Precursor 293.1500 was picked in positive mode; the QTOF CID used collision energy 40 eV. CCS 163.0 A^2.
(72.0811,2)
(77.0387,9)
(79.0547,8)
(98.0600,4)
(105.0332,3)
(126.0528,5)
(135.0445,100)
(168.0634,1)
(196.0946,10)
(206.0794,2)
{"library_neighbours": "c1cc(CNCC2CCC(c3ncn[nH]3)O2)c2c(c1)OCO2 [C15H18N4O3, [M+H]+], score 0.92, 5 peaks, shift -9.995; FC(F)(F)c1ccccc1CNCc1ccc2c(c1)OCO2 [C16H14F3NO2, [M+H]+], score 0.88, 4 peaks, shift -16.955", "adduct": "[M+H]+", "formula": "C15H20N2O4", "fragments": "135.0445 C8H7O2+; 126.0528 C6H8NO2+; 105.0332 C7H5O+; 98.0600 C5H8NO+; 79.0547 C6H7+; 77.0387 C6H5+", "smiles": "NC(=O)CC1(O)CCCN(Cc2cccc3c2OCO3)C1", "name": "2-{1-[(1,3-dioxaindan-4-yl)methyl]-3-hydroxypiperidin-3-yl}acetamide"}
